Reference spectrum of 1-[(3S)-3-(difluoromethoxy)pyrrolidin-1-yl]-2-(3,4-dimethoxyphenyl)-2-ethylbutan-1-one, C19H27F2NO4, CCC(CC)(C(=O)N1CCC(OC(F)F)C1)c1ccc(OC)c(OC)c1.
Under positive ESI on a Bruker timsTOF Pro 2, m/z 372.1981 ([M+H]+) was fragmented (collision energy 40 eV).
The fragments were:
116.052 7 C5H7FNO+
139.076 2
150.069 4
151.076 100
164.053 5 C6H8F2NO2+
165.092 61
206.136 3 C10H18F2NO+
207.139 14
